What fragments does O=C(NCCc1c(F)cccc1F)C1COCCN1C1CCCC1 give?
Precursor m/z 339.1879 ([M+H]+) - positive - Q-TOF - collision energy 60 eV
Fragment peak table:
86.0613 100 C4H8NO+
101.0397 6
121.0460 6
141.0521 15 C8H7F2+
154.1237 22 C9H16NO+
Ion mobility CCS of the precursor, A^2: 176.9
